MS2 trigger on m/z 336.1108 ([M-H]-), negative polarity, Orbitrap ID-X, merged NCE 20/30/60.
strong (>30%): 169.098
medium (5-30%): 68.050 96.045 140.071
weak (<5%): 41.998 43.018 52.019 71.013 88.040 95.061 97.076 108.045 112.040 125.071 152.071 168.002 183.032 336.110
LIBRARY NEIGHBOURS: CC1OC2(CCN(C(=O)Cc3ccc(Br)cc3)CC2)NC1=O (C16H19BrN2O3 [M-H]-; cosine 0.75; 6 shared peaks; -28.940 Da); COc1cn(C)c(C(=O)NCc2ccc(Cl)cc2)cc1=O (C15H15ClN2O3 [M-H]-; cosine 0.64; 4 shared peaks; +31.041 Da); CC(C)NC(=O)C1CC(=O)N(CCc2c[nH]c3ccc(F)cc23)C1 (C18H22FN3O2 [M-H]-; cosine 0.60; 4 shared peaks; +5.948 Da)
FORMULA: C16H20ClN3O3
FRAGMENTS: 169.098 C8H13N2O2-; 140.071 C7H10NO2-; 108.045 C6H6NO-; 96.045 C5H6NO-; 68.050 C4H6N-
DIAGNOSTIC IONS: 41.998 = cyanate
RDBE: 8
SMILES: CC1OC2(CCN(C(=O)NCc3ccccc3Cl)CC2)NC1=O
NAME: N-[(2-chlorophenyl)methyl]-2-methyl-3-oxo-1-oxa-4,8-diazaspiro[4.5]decane-8-carboxamide
